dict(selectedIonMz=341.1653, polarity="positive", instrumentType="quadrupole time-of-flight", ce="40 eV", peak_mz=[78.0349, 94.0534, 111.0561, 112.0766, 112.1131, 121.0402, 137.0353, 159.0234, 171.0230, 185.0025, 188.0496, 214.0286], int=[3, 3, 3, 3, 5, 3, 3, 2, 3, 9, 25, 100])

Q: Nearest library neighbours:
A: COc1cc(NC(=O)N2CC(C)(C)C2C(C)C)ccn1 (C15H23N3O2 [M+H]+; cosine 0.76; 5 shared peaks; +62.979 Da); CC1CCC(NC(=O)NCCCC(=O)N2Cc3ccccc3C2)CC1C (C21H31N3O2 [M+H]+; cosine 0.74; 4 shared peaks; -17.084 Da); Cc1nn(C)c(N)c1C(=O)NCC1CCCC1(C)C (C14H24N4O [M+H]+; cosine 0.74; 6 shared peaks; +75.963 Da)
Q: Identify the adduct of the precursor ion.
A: [M+H]+
Q: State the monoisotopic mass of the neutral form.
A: 340.1569
Q: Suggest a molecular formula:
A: C15H24N4O3S
Q: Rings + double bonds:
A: 6
Q: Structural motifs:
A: sulfonamide; urea; pyridine
Q: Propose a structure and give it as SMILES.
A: CNS(=O)(=O)c1ccc(NC(=O)N2CC(C)(C)C2C(C)C)nc1
